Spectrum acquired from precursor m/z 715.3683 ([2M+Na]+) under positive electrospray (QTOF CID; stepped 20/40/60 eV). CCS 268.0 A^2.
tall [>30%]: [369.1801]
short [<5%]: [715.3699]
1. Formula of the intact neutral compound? C19H26N2O4
